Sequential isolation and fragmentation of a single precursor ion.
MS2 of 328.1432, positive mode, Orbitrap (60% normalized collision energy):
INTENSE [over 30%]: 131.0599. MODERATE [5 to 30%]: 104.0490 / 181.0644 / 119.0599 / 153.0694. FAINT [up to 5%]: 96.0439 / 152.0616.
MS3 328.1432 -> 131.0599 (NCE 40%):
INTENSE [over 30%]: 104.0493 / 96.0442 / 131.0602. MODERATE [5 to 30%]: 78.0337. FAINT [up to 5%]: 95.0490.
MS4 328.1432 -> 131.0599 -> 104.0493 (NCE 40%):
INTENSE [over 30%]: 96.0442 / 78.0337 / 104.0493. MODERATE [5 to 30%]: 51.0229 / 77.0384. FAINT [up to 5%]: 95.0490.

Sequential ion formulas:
C21H18N3O+ -(C13H11NO)-> C8H7N2+ -(CHN)-> C7H6N+
ADDUCT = [M+H]+
FORMULA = C21H17N3O
SMILES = c1(-c2ccccc2)ccc(C(=O)NCc2cnn3ccccc23)cc1
